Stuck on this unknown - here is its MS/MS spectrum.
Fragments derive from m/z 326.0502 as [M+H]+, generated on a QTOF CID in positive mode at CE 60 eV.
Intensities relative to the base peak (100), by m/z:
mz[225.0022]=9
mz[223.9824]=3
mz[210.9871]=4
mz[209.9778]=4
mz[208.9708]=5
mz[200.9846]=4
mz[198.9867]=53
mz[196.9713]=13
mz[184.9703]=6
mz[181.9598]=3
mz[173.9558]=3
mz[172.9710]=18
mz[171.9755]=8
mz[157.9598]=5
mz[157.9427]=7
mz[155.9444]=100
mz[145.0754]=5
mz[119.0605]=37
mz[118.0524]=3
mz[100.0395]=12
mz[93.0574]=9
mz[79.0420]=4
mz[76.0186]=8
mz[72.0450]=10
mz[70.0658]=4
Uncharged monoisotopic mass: 325.0426. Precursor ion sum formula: C13H17BrN3O2+. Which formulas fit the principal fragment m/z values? 198.9867 C7H8BrN2+, 155.9444 C5H3BrN+, 119.0605 C7H7N2+. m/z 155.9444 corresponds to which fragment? C5H3BrN+. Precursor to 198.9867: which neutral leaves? C6H9NO2. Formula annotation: C13H16BrN3O2. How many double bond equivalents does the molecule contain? 7. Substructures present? lactone, tertiary amine, aniline nitrogen, pyridine, piperazine, aryl bromide. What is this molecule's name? 3-[4-(5-bromopyridin-2-yl)piperazin-1-yl]oxolan-2-one. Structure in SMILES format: O=C1OCCC1N1CCN(c2ccc(Br)cn2)CC1.
